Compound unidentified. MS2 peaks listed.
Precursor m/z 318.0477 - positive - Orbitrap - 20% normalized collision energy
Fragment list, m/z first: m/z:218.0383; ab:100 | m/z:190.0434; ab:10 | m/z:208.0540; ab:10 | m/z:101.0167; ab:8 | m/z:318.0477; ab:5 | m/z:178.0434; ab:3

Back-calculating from [M+H]+, 318.0477 - 1.0073 yields a neutral mass of 317.0404 Da.
Filtering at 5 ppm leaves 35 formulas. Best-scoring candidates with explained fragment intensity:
C13H11N5OS2 -0.2 ppm, 100%
C7H10F3N5O4S -0.4 ppm, 100%
C10H9F2N5O3S +3.2 ppm, 100%
Result: C13H11N5OS2 (-0.2 ppm, RDBE 11). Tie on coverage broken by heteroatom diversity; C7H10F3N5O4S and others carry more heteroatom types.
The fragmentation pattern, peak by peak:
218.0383 C10H8N3OS+, loss of C3H4N2S
190.0434 C9H8N3S+, loss of C4H4N2OS
178.0434 C8H8N3S+, loss of C5H4N2OS
101.0167 C3H5N2S+, loss of C10H7N3OS
Pieces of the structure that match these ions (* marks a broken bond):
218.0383 *C(=O)CSc1ncn(-c2ccccc2)n1
190.0434 *CSc1ncn(-c2ccccc2)n1
178.0434 *Sc1ncn(-c2ccccc2)n1
101.0167 *Nc1nccs1
What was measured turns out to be O=C(CSc1ncn(-c2ccccc2)n1)Nc1nccs1, i.e. C13H11N5OS2.
